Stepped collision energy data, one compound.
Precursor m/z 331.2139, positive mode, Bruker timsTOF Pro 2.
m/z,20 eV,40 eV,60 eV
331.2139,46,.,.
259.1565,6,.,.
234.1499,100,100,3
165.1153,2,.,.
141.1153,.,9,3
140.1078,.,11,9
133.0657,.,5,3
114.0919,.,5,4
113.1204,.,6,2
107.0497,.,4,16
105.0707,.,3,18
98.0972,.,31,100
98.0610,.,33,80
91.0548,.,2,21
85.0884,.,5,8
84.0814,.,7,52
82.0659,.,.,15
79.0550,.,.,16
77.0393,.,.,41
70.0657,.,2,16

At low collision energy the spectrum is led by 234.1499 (C14H20NO2+); at high energy, 98.0972 (C6H12N+) takes over.
adduct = [M+H]+
formula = C18H26N4O2
smiles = CCn1ncnc1CN1CC(COc2ccccc2)OC(C)(C)C1
